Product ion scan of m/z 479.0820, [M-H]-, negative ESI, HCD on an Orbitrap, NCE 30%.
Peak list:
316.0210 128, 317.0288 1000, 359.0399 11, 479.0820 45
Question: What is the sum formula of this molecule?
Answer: C21H20O13
Question: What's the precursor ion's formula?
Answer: C21H19O13-
Question: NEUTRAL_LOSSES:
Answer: C6H10O5 (an anhydrohexose) to 317.0288
Question: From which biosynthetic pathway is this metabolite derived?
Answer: Shikimates and Phenylpropanoids / Flavonoids / Flavonols
Question: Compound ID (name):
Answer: Quercetagitrin
Question: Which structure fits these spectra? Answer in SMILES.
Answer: O=c1c(O)c(-c2ccc(O)c(O)c2)oc2cc(OC3OC(CO)C(O)C(O)C3O)c(O)c(O)c12
Question: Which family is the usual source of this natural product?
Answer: Asteraceae
